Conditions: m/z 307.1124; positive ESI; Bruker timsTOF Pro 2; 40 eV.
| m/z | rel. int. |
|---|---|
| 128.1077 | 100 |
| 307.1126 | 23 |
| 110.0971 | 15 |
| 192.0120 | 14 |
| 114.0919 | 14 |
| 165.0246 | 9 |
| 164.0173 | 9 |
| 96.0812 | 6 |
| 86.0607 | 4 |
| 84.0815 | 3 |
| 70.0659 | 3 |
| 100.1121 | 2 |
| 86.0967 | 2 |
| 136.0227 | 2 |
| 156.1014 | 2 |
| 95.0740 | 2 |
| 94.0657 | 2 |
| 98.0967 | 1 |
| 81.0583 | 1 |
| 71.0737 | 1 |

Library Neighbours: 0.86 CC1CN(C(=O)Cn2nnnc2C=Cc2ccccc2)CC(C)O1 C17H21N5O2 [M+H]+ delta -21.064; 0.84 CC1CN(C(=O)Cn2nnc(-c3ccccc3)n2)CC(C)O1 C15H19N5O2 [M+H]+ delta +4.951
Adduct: [M+H]+
Neutral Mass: 306.1038
Formula: C15H18N2O3S
Fragments: 192.0120 C9H6NO2S+; 128.1077 C7H14NO+; 110.0971 C7H12N+
Smiles: CC1CN(C(=O)Cn2ccc(=O)c3sccc32)CC(C)O1
